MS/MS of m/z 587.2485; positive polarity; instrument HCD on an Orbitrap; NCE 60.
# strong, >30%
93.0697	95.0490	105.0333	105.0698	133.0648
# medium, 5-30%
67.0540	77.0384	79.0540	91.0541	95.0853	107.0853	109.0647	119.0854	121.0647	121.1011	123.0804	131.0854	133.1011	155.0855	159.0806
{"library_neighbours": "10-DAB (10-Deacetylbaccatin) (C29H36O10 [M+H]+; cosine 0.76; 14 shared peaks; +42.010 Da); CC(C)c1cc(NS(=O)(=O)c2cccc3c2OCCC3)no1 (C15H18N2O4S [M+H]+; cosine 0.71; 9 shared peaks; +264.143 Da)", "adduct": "[M+H]+", "formula": "C31H38O11"}
